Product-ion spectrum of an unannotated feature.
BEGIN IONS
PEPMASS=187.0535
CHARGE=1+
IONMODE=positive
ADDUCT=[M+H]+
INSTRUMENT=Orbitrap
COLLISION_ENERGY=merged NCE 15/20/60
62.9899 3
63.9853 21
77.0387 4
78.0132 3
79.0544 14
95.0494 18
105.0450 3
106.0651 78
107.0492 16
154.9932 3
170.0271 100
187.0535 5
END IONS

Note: [M+H]+ assumed; M = 187.0535 - 1.0073 = 186.0462 Da.
6 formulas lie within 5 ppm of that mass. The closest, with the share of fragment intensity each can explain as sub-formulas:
C7H10N2O2S -0.4 ppm, 99%
C6H12ClFO3 +1.7 ppm, 0%
C5H4F2N6 -1.8 ppm, 40%
C7H7F5 -3.1 ppm, 0%
C15H6 -3.9 ppm, 7%
m/z 106.0651 fits C7H8N+ from C7H10N2O2S but has no sub-formula in C5H4F2N6.
In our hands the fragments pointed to C7H10N2O2S: -0.4 ppm, RDBE 4.
Key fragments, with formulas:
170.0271 C7H8NO2S+, loss of ammonia (H3N)
106.0651 C7H8N+, loss of H3NO2S
79.0544 C6H7+, loss of CH4N2O2S
77.0387 C6H5+, loss of CH6N2O2S; phenyl
63.9853 H2NOS+, loss of C7H9NO
Fragment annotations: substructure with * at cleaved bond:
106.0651 *c1ccc(CN)cc1
79.0544 *c1ccc(*)cc1
77.0387 *c1ccc(*)cc1
Record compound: mafenide [C7H10N2O2S] NCc1ccc(S(N)(=O)=O)cc1
Which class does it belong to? Benzene and substituted derivatives / Benzenesulfonamides
